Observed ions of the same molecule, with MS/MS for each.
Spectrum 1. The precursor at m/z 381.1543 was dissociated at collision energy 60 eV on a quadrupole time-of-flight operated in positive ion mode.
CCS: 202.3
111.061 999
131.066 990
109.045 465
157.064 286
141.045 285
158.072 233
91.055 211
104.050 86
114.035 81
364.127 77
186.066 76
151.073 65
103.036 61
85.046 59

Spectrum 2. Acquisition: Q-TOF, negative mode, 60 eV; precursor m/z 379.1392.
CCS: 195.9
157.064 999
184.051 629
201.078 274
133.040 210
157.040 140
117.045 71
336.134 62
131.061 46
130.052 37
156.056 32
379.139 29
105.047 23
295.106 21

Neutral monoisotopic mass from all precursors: 380.1470 from 381.1543 as [M+H]+, 380.1465 from 379.1392 as [M-H]-.
1. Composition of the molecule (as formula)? C18H19F3N4O2
2. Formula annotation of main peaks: from the [M+H]+ precursor, 158.072 C9H8N3+, 157.064 C11H9O+, 141.045 C9H5N2+, 131.066 C7H9F2+, 111.061 C7H8F+
3. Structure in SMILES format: c1(-n2ccc(C(N)=O)n2)ccc(NC(=O)C2CCC(C(F)(F)F)CC2)cc1
